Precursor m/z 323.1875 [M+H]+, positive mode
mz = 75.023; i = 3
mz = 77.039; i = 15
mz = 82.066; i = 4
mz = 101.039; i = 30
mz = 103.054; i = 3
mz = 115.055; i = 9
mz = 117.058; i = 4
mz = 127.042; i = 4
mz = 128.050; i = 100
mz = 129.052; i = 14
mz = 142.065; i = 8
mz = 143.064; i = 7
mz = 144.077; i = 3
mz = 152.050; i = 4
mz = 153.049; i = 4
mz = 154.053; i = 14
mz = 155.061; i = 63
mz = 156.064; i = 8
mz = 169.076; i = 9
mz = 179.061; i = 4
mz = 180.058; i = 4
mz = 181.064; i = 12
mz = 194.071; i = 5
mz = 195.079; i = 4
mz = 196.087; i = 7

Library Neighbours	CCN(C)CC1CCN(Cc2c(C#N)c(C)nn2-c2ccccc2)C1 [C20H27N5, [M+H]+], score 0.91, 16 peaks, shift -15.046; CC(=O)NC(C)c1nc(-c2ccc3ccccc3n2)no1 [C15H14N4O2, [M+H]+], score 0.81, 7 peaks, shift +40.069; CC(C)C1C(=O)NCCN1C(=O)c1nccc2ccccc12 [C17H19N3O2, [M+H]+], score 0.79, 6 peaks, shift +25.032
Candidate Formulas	C19H22N4O (+2.7 ppm), C11H23F5N4O (+3.2 ppm), C9H20F2N10O (+3.9 ppm), C11H26N6O3S (+4.7 ppm); 24 CHNOPSFCl formulas within 10 ppm
Formula	C19H22N4O
Fragments	169.076 C11H9N2+; 155.061 C10H7N2+; 154.053 C10H6N2+; 142.065 C10H8N+; 77.039 C6H5+
Diagnostic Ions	77.039 = phenyl
Groups	alcohol, tertiary amine, nitrile, benzene ring, pyrrolidine, pyrazole
Smiles	Cc1nn(-c2ccccc2)c(CN2CCC3CCC(O)C32)c1C#N
Instrument	Bruker timsTOF Pro 2
Collision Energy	60 eV
Ccs	178.4
